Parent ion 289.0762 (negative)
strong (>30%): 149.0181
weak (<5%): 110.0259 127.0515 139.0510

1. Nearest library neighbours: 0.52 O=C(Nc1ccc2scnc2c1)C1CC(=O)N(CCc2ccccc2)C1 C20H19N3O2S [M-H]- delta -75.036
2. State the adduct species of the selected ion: [M-H]-
3. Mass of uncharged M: 290.0837
4. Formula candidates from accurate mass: C13H14N4O2S (-0.9 ppm), C10H20F2O3S2 (+4.4 ppm), C10H21ClFO4P (-5.3 ppm), C10H13ClF2N6 (-8.1 ppm), C9H15F4N2O2P (+9.5 ppm); 49 CHNOPSFCl formulas within 10 ppm
5. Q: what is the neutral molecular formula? C13H14N4O2S
6. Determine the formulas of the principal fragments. 149.0181 C7H5N2S-; 139.0510 C6H7N2O2-; 127.0515 C5H7N2O2-
7. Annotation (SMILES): NC(=O)C1CN(c2nc3ccccc3s2)CC1C(N)=O
8. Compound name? 1-(1,3-benzothiazol-2-yl)pyrrolidine-3,4-dicarboxamide
9. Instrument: Bruker timsTOF Pro 2
10. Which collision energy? 20/40/60 eV combined
11. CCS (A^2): 166.2
